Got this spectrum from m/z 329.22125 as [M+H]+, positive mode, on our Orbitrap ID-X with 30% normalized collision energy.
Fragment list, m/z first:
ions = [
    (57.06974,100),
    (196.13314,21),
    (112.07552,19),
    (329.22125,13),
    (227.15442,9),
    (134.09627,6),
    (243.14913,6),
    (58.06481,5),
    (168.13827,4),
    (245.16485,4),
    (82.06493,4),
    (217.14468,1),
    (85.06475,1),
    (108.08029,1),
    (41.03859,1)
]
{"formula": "C20H28N2O2", "smiles": "CC1Cc2ccccc2N1C(=O)C1CCN(C(=O)C(C)(C)C)CC1"}
